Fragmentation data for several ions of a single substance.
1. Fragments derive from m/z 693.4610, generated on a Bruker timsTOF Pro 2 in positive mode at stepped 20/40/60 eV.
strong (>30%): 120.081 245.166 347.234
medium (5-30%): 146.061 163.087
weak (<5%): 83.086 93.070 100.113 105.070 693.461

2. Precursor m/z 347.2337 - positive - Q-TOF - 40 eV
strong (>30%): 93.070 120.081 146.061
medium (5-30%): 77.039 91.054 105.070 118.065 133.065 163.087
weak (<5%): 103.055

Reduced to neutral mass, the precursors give 346.2269 from 693.4610 as [2M+H]+; 346.2264 from 347.2337 as [M+H]+.
formula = C20H30N2O3
fragments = from the [M+H]+ precursor, 146.061 C9H8NO+, 120.081 C8H10N+, 105.070 C8H9+, 93.070 C7H9+, 91.054 C7H7+
smiles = CC(NC(=O)NCc1ccc(COC2CCOCC2)cc1)C1CCC1
name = 3-(1-cyclobutylethyl)-1-({4-[(oxan-4-yloxy)methyl]phenyl}methyl)urea
